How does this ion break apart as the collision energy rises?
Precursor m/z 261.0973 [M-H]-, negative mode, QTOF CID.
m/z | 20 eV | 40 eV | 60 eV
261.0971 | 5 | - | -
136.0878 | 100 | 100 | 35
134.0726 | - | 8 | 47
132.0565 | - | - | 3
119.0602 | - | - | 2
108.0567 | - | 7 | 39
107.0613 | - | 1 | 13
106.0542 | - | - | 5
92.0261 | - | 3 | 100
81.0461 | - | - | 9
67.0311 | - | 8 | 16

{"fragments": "136.0878 C7H10N3-; 134.0726 C7H8N3-; 108.0567 C5H6N3-; 107.0613 C6H7N2-", "formula": "C10H13F3N4O", "smiles": "O=C(NCC(F)(F)F)N1CCCC1c1ccn[nH]1"}
